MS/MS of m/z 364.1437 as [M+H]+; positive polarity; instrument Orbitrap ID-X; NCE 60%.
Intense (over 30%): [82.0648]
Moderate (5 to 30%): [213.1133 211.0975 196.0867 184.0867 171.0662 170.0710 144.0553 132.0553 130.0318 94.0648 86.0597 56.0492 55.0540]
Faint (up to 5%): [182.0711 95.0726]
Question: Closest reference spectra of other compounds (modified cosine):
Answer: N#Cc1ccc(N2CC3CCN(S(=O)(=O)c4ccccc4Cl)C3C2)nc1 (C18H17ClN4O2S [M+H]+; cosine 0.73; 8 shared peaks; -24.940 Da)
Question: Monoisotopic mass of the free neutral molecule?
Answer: 363.1365
Question: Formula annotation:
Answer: C16H21N5O3S
Question: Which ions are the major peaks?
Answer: 213.1133 C12H13N4+; 184.0867 C11H10N3+; 170.0710 C10H8N3+; 132.0553 C7H6N3+; 94.0648 C6H8N+; 86.0597 C4H8NO+; 82.0648 C5H8N+; 56.0492 C3H6N+
Question: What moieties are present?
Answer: nitrile, sulfonamide, pyridine, morpholine, pyrrolidine
Question: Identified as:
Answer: 6-[1-(morpholine-4-sulfonyl)-octahydropyrrolo[2,3-c]pyrrol-5-yl]pyridine-3-carbonitrile
Question: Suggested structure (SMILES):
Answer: N#Cc1ccc(N2CC3CCN(S(=O)(=O)N4CCOCC4)C3C2)nc1
